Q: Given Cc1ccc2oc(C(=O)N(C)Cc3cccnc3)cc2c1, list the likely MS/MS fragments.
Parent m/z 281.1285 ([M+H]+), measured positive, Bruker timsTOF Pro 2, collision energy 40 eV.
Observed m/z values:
mz,intensity,formula
92.050,22,C6H6N+
93.058,14,C6H7N+
94.065,26,C6H8N+
103.055,24,C8H7+
157.053,14,C10H7NO+
159.045,100,C10H7O2+
172.076,52,C11H10NO+
224.107,14,
